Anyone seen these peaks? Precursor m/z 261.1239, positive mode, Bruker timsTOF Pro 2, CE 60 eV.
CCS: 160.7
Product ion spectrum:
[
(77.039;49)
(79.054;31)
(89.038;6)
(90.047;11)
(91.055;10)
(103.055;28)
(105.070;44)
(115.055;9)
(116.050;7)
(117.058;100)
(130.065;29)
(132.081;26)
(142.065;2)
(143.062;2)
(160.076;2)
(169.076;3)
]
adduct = [M+H]+
formula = C14H16N2O3
smiles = C(C)OC(=O)c1nn(-c2ccc(C)cc2C)cc1O
